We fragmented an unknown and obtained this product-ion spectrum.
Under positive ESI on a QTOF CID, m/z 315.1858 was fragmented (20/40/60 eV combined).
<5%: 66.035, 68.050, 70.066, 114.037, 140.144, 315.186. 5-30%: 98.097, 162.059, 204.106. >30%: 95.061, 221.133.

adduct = [M+H]+
formula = C14H26N4O2S
smiles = Cc1n[nH]cc1CNC1CCN(S(=O)(=O)C(C)C)CC1C
